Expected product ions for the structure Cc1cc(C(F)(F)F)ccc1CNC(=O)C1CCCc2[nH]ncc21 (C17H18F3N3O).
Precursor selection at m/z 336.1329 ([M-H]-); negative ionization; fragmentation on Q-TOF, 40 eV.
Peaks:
m/z:159.0433; i:100; label:C8H6F3-
m/z:164.0829; i:56; label:C8H10N3O-
m/z:119.0610; i:39; label:C7H7N2-
m/z:93.0461; i:37; label:C5H5N2-
m/z:336.1330; i:24; label:C17H17F3N3O-
m/z:121.0765; i:21; label:C7H9N2-
m/z:137.0711; i:8; label:C7H9N2O-
m/z:176.0513; i:8; label:C10H7FNO-
m/z:168.0633; i:7; label:C9H8F2N-
m/z:214.0498; i:5; label:C10H7F3NO-
m/z:186.0531; i:5; label:C9H7F3N-
m/z:148.0638; i:5; label:C8H8N2O-
m/z:309.1203; i:4; label:C16H16F3N2O-
m/z:196.0575; i:4; label:C10H8F2NO-
m/z:162.0665; i:4; label:C8H8N3O-
m/z:282.1136; i:3
m/z:117.0450; i:3; label:C7H5N2-
m/z:316.1264; i:2; label:C17H16F2N3O-
Ion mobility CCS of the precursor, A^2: 179.9
